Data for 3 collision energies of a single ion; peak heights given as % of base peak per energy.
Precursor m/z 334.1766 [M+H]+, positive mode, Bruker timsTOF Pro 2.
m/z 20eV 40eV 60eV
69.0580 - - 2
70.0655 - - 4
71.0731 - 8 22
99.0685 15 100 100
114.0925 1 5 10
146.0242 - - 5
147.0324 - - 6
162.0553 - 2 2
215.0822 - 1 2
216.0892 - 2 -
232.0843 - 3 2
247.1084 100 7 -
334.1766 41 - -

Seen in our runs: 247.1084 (C13H15N2O3+) tops the low-energy scan, 99.0685 (C5H9NO+) tops the high-energy scan.
- MS2 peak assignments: 247.1084 C13H15N2O3+; 99.0685 C5H9NO+; 71.0731 C4H9N+
- What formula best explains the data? C17H23N3O4
- Tentative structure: COc1cc(C#N)ccc1OCC(=O)N(C)CCN1CCOCC1
